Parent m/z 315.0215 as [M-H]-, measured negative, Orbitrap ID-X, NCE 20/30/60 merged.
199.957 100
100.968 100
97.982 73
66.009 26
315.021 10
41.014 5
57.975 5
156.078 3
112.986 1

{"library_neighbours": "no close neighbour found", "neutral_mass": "316.0276", "formula": "C8H11F3N4O2S2", "precursor_ion": "C8H10F3N4O2S2-", "fragments": "199.957 C3HF3N3S2-; 100.968 CF3S-; 97.982 C2N3S-", "smiles": "CC(CO)CNC(=O)Nc1nnc(SC(F)(F)F)s1"}
